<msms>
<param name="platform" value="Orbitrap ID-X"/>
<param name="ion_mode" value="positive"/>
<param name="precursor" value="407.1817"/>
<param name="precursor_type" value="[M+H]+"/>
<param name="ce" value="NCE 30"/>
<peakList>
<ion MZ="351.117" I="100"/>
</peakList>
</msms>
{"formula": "C19H21F3N6O", "fragments": "351.117 C15H14F3N6O+", "groups": "amide, pyridine, pyrazole, trifluoromethyl", "smiles": "FC(F)(F)c1c(C(=O)Nc2ccc(-n3nc(C)cc3C)nc2)cnn1C(C)(C)C"}
